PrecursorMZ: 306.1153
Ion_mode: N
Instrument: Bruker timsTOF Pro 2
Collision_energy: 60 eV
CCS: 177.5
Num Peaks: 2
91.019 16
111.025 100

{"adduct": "[M-H]-", "formula": "C16H18FNO4", "smiles": "OC(=O)C1CC1C(=O)N1CCC(Oc2ccc(F)cc2)CC1", "name": "2-[4-(4-fluorophenoxy)piperidine-1-carbonyl]cyclopropane-1-carboxylic acid"}
